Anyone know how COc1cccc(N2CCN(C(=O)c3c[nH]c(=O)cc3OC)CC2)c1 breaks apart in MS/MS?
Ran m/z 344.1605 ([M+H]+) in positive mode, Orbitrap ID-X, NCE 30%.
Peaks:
109.0394 2
121.0645 4
149.0606 2
152.0341 100
155.0452 3
166.0608 8
191.1064 33
193.1334 81
206.0923 19
246.1059 10
